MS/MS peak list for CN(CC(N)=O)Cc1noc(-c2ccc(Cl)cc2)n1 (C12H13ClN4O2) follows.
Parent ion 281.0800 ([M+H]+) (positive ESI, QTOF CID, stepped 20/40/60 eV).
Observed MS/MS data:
73.0761 55 C3H9N2+
101.0714 999 C4H9N2O+
110.9999 140 C6H4Cl+
112.1126 60
138.9953 321
236.0593 266 C11H11ClN3O+
